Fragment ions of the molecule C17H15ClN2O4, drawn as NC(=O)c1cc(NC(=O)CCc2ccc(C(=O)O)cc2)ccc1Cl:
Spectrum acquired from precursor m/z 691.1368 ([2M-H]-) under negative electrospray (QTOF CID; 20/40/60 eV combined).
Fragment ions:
big peaks [> 30 %]: 345.0651
mid-size peaks [5–30 %]: 258.0688 302.0592
small peaks [≤ 5 %]: 126.0114
CCS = 253.7
